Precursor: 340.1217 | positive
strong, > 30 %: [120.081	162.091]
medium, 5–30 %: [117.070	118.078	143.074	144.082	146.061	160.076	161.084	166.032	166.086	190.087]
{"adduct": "[M+H]+", "candidate_formulas": "C16H21NO5S (+1.1 ppm), C15H19FN3O3P (-1.1 ppm), C12H20F2N3O4P (-4.5 ppm), C12H15ClFN9 (+6.3 ppm); 64 CHNOPSFCl formulas within 10 ppm", "formula": "C16H21NO5S", "groups": "carboxylic acid, amide, sulfone, benzene ring", "smiles": "CC(C(=O)O)c1cccc(NC(=O)CS(=O)(=O)C2CCCC2)c1", "instrument": "Bruker timsTOF Pro 2", "collision_energy": "40 eV", "ccs": "182.2"}
